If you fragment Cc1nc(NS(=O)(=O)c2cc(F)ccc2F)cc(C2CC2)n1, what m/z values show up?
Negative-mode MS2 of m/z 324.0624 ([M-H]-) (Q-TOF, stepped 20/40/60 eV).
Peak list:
# abundant, >30%
148.0882 [C8H10N3-]; 324.0629 [C14H12F2N3O2S-]
# less abundant, 5-30%
132.0570 [C7H6N3-]; 149.0522; 173.0525; 199.0681; 240.0945; 304.0567 [C14H11FN3O2S-]
